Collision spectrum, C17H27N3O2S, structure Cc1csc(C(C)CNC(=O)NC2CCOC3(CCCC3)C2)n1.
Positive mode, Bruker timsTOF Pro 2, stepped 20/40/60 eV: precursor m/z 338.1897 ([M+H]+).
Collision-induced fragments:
abundant (above 30% of base peak) | 140.054, 183.060
less abundant (5-30%) | 112.022, 126.038, 127.046, 128.054, 156.139, 157.081, 185.056, 338.190
low abundance (below 5%) | 73.011, 74.060, 93.071, 113.030, 142.050, 200.086
Collision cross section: 187.2
